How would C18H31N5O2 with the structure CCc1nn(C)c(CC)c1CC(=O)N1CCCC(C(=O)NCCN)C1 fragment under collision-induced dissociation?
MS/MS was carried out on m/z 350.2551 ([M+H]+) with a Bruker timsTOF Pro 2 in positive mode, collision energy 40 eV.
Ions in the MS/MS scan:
strong (>30%): 151.124
medium (5-30%): 179.118 155.119 154.134
weak (<5%): 333.232 332.244 222.161 172.145 126.092 123.092 112.076 97.076 84.081
Ion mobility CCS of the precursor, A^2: 180.0
